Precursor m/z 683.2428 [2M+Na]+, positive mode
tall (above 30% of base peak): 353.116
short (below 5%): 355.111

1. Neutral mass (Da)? 330.1263
2. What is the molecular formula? C15H18N6OS
3. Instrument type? Bruker timsTOF Pro 2
4. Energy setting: 20 eV
5. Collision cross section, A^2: 258.2
